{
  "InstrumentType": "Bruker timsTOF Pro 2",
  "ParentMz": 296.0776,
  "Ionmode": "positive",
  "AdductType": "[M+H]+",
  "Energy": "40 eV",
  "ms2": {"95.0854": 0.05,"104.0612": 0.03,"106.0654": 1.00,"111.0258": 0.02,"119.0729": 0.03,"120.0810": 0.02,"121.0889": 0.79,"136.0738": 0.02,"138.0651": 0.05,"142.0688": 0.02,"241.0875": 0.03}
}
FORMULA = C14H17NO2S2
SMILES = c1cccc(NS(=O)(=O)c2cc(C)sc2C)c1CC
